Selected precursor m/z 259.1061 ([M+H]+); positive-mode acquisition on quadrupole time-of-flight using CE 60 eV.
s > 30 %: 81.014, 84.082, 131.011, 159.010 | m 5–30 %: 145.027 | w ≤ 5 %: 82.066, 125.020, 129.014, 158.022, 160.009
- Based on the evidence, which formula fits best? C12H13F3N2O
- What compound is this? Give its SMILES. O=C(NC1CCCNC1)c1ccc(F)c(F)c1F
